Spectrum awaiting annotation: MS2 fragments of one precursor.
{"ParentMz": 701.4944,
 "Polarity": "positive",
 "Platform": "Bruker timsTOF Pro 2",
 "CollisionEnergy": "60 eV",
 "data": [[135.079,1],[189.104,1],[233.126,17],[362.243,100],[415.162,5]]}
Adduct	[2M+Na]+
Formula	C18H33N3O3
Smiles	CCCC1CN(C(=O)NC2CCCC(C(=O)NC(C)C)C2)CCO1
